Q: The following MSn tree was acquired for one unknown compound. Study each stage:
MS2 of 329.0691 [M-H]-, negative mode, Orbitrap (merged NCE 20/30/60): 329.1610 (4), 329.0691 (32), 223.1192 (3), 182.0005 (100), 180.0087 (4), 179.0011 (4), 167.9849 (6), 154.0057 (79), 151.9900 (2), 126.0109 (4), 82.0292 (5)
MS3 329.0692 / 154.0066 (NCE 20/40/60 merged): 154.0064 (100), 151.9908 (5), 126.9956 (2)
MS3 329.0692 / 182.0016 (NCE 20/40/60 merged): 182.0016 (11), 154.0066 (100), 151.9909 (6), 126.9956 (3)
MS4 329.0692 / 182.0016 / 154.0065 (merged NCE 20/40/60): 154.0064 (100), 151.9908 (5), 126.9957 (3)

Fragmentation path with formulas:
C17H14ClN2O3-, minus C10H9NO2 gives C7H5ClNO-
C17H14ClN2O3-, minus C9H9NO gives C8H5ClNO2-, minus CO gives C7H5ClNO-
- Elemental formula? C17H15ClN2O3
- Structure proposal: CC(NC(=O)Cn1c(=O)oc2ccc(Cl)cc21)c1ccccc1
